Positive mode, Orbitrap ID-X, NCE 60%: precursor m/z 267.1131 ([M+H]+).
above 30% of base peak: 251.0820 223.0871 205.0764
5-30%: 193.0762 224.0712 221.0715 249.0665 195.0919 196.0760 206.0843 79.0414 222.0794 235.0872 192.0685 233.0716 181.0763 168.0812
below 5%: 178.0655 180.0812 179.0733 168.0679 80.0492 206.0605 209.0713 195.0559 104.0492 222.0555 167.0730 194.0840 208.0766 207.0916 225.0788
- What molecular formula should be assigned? C16H14N2O2
- 2D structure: COc1ccc(C=C(C#N)c2cccnc2)cc1OC
